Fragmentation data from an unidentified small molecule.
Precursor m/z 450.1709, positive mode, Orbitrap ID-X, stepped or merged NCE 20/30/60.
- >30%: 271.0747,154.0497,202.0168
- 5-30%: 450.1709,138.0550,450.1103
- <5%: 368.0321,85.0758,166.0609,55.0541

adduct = [M+H]+
formula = C21H27N3O6S
groups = ester, amide, methoxy, sulfonamide, benzene ring, pyrrolidine
smiles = CCOc1ccc(N(C)C(=O)C2CCCN2S(=O)(=O)c2cc(C(=O)OC)n(C)c2)cc1
name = METHYL 4-({2-[(4-ETHOXYPHENYL)(METHYL)CARBAMOYL]PYRROLIDIN-1-YL}SULFONYL)-1-METHYL-1H-PYRROLE-2-CARBOXYLATE
